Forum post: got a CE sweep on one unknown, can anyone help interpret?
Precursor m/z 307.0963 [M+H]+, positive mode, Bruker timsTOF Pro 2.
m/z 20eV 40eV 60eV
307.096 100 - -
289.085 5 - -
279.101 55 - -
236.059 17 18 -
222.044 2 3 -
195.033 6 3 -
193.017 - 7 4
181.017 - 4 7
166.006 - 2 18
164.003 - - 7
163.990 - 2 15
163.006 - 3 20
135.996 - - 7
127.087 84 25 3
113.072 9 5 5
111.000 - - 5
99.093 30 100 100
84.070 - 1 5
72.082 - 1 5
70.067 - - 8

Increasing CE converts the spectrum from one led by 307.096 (C14H16ClN4O2+) to one led by 99.093 (C5H11N2+).
- For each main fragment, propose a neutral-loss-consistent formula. 279.101 C13H16ClN4O+, 236.059 C11H11ClN3O+, 163.990 C8H3ClNO+, 163.006 C8H4ClN2+, 127.087 C6H11N2O+, 99.093 C5H11N2+
- Which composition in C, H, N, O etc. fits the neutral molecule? C14H15ClN4O2
- Enter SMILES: CN1CCN(Cc2nc3ccc(Cl)cc3c(=O)[nH]2)CC1=O
- Identity: 6-chloro-2-[(4-methyl-3-oxopiperazin-1-yl)methyl]-3,4-dihydroquinazolin-4-one
